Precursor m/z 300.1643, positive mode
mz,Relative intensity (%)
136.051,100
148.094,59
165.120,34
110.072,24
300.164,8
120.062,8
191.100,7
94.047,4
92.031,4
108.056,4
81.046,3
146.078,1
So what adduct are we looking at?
[M+H]+
Which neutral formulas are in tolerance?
C11H24F2N3O2P (-1.3 ppm), C13H19F2N5O (+4.2 ppm), C15H25NO3S (+5.0 ppm), C13H27F2NS2 (+5.8 ppm), C10H26ClN5OS (+7.9 ppm); 19 CHNOPSFCl formulas within 10 ppm
What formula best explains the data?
C13H19F2N5O
Report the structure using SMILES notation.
c1cc(NC(=O)NCC2CCCN2CC(F)F)c(C)nn1
MS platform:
Bruker timsTOF Pro 2
Collision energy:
20/40/60 eV combined
